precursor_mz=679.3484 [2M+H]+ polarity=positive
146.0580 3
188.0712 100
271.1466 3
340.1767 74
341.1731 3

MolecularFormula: C18H21N5O2
Can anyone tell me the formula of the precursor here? C36H43N10O4+
Translate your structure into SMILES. CC(=O)N1CCc2cc(C(=O)N3CCCC(n4cncn4)C3)ccc21
Instrument: Bruker timsTOF Pro 2
Energy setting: stepped 20/40/60 eV
Collision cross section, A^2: 251.2
